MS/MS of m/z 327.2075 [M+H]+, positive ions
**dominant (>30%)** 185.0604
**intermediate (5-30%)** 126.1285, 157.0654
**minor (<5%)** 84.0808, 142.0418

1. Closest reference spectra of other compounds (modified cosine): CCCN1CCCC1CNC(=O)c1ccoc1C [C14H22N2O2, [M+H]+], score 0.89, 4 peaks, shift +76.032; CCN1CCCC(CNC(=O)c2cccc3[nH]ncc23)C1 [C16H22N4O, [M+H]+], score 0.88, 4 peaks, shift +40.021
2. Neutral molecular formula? C20H26N2O2
3. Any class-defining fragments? 84.0808 = tetrahydropyridinium (piperidine type)
4. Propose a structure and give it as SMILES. COc1ccc2cc(C(=O)NC3CCN(C(C)C)CC3)ccc2c1
5. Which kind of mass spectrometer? Bruker timsTOF Pro 2
6. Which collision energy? 40 eV
7. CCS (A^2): 185.5
